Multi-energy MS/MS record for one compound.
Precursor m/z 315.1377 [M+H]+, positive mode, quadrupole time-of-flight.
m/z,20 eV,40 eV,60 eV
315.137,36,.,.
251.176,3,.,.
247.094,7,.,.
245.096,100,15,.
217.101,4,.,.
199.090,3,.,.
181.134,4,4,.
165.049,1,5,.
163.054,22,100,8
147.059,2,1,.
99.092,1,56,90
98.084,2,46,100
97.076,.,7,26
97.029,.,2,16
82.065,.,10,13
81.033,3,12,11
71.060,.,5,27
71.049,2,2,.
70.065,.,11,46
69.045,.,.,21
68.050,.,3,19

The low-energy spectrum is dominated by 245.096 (C10H17N2O3S+), the high-energy spectrum by 98.084 (C5H10N2+).
Assign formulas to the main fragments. 245.096 C10H17N2O3S+; 163.054 C5H11N2O2S+; 99.092 C5H11N2+; 98.084 C5H10N2+; 97.076 C5H9N2+; 82.065 C5H8N+; 81.033 C5H5O+; 70.065 C4H8N+
Top-ranked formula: C14H22N2O4S
Structural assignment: Cc1ccc(S(=O)(=O)N2CCCN(C(=O)C(C)C)CC2)o1
